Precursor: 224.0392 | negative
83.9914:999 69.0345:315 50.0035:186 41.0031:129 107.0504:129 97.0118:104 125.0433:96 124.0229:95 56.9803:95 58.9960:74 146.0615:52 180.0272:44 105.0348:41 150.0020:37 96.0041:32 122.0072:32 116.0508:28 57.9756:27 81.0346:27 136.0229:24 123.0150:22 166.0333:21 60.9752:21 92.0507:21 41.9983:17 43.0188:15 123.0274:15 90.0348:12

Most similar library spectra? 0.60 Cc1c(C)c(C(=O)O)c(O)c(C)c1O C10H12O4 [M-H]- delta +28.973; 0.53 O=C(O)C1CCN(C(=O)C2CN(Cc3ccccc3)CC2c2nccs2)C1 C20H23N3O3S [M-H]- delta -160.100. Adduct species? [M-H]-. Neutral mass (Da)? 225.0460. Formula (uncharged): C10H11NO3S. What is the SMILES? c1csc2c1N(CC(=O)O)C(=O)CCC2. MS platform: Orbitrap ID-X. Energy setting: NCE 60%.
